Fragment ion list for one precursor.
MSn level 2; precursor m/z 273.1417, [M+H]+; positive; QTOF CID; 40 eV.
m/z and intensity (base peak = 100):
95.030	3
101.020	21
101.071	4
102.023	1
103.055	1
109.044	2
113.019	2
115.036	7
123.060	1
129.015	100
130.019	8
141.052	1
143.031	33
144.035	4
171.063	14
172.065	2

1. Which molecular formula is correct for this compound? C13H18F2N2O2
2. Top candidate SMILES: CC(C)NC(=O)NC(C)COc1ccc(F)cc1F
